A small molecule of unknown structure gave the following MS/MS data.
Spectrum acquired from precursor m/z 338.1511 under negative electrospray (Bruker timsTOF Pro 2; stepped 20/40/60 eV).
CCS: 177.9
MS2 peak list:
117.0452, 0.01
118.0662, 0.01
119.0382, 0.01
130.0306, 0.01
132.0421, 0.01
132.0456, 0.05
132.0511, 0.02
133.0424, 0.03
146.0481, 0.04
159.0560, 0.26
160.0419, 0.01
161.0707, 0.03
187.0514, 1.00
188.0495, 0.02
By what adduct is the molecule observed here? [M-H]-. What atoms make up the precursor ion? C19H20N3O3-. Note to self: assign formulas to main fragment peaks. 187.0514 C10H7N2O2-; 159.0560 C9H7N2O-; 146.0481 C8H6N2O-; 132.0456 C8H6NO-. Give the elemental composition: C19H21N3O3. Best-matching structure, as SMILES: CCCOc1ccccc1NC(=O)Cn1c(C)cc(C)c(C#N)c1=O.
